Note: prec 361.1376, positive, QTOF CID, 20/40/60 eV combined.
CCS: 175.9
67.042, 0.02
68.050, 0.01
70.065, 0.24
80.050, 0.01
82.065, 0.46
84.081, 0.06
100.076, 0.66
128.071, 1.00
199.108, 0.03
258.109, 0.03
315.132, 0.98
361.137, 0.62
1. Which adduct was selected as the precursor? [M+H]+
2. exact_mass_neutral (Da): 360.1297
3. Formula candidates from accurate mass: C16H19F3N2O4 (+1.8 ppm), C15H30Cl2O3S (+2.9 ppm), C27H17F (-3.1 ppm), C20H22FO3P (+3.5 ppm), C14H27ClF2N2S2 (+8.6 ppm); 97 CHNOPSFCl formulas within 10 ppm
4. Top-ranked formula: C16H19F3N2O4
5. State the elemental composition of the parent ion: C16H20F3N2O4+
6. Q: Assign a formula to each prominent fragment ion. 315.132 C15H18F3N2O2+, 128.071 C6H10NO2+, 100.076 C5H10NO+
7. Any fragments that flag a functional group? 70.065 = pyrrolinium (proline/pyrrolidine immonium)
8. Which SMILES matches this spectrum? O=C(CN1CCCC1C(=O)O)NCCOc1ccc(C(F)(F)F)cc1
